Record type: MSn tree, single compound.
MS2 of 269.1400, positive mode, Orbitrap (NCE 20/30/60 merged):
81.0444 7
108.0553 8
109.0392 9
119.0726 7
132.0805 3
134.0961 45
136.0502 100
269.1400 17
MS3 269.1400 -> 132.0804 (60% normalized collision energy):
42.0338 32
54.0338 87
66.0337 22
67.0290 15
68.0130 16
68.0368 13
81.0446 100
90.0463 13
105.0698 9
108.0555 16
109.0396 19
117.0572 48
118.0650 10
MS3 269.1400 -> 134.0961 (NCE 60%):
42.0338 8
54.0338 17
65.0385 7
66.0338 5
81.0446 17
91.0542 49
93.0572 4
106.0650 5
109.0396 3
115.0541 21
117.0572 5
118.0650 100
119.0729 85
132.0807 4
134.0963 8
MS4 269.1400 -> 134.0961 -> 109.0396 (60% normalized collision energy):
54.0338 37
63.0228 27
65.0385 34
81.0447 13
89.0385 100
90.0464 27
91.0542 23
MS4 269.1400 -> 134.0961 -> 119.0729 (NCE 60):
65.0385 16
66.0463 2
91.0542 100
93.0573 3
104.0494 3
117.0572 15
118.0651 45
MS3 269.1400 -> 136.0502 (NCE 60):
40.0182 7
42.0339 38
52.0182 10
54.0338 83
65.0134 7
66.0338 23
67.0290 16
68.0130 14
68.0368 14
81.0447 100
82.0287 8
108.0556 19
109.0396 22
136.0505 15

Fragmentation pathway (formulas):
C15H17N4O+ -(C6H7N3O)-> C9H10N+
C15H17N4O+ -(C6H5N3O)-> C9H12N+ -(CH3)-> C8H9N+
C15H17N4O+ -(C9H11N)-> C6H6N3O+
1. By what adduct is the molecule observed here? [M+H]+
2. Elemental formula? C15H16N4O
3. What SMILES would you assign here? c1(NC(=O)N2CCc3cc(C)ccc32)cnc(C)nc1
